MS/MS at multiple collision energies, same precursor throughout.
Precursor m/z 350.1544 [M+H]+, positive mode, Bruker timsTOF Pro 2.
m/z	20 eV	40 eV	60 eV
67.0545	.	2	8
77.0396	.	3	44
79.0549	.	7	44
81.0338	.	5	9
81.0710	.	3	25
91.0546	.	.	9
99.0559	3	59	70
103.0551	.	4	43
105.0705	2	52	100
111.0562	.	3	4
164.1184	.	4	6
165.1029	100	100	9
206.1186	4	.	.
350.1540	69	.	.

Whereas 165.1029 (C9H13N2O+) is the most intense fragment under gentle conditions, 105.0705 (C8H9+) prevails under harsh ones.
- Major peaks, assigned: 165.1029 C9H13N2O+; 105.0705 C8H9+; 103.0551 C8H7+; 99.0559 C4H7N2O+; 81.0710 C6H9+; 79.0549 C6H7+; 77.0396 C6H5+
- Provide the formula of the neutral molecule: C17H23N3O3S
- Structure, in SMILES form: O=S(=O)(NC1CCC(Cc2nnc(C)o2)C1)c1cc(C)ccc1C
